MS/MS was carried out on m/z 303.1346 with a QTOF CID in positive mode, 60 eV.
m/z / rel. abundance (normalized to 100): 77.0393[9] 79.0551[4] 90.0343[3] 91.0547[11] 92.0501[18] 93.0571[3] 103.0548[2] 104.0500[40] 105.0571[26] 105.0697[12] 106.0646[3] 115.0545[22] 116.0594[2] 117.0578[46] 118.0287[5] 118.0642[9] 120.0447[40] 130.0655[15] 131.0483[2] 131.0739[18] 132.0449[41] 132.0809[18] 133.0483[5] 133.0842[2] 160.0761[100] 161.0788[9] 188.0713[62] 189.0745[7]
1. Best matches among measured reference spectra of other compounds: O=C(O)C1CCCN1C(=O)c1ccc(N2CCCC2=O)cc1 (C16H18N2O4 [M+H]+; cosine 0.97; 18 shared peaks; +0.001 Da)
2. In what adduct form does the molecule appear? [M+H]+
3. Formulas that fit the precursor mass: C11H21F3N2O2S (-0.9 ppm), C10H24Cl2N4O2 (-1.0 ppm), C16H18N2O4 (+2.2 ppm), C14H23O5P (-3.3 ppm); 40 CHNOPSFCl formulas within 10 ppm
4. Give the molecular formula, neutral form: C16H18N2O4
5. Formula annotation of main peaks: 188.0713 C11H10NO2+; 160.0761 C10H10NO+; 132.0449 C8H6NO+; 120.0447 C7H6NO+; 117.0578 C8H7N+
6. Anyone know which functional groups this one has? carboxylic acid, amide, lactam, benzene ring
7. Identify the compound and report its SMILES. O=C(NC1CC(C(=O)O)C1)c1ccc(N2CCCC2=O)cc1
